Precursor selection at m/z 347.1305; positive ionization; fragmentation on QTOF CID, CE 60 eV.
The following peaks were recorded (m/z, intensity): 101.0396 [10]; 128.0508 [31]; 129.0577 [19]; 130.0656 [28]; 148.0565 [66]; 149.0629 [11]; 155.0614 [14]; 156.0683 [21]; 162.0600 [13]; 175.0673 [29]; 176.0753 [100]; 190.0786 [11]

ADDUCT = [M+H]+
FORMULA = C20H15FN4O
SMILES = O=C(NCc1ccc(-n2ccnc2)c(F)c1)c1ccnc2ccccc12
